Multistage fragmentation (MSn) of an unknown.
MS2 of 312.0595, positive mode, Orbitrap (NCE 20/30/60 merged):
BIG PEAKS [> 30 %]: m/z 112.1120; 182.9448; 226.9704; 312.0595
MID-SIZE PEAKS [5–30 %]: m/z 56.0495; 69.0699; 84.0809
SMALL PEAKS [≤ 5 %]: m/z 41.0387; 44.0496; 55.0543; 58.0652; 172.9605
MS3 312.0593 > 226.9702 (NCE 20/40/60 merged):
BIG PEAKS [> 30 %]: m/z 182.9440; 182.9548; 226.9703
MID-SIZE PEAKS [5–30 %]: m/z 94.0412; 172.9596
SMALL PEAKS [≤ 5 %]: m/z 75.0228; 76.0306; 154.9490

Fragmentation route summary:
C14H19BrNO2+ -(C5H11N)-> C9H8BrO2+
adduct: [M+H]+
formula: C14H18BrNO2
smiles: O=C(OCCN1CCCCC1)c1ccc(Br)cc1
name: 2-(piperidin-1-yl)ethyl 4-bromobenzoate
